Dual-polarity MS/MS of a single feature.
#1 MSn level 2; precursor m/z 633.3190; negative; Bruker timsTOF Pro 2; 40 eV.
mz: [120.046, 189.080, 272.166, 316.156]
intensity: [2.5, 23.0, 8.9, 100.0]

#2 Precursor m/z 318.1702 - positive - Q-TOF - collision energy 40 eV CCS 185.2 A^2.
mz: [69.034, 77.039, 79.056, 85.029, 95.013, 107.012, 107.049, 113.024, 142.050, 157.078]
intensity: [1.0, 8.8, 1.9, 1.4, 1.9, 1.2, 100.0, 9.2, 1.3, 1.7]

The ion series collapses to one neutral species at 317.1631 from 633.3190 as [2M-H]-, 317.1629 from 318.1702 as [M+H]+.
formula	C18H23NO4
fragments	from the [2M-H]- precursor, 316.156 C18H22NO4-, 272.166 C17H22NO2-, 189.080 C11H11NO2-
smiles	O=C(O)C1(C(=O)NCc2ccc(OC3CCCCC3)cc2)CC1
